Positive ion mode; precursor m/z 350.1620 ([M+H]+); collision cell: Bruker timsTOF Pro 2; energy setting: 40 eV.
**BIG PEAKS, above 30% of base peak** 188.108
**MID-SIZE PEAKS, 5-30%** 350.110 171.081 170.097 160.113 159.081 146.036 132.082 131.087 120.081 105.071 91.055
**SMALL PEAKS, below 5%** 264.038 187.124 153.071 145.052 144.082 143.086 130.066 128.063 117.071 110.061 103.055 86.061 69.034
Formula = C19H19N5O2
Smiles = O=C(NC(CN1CCCC1=O)c1ccccc1)c1cccc2nn[nH]c12
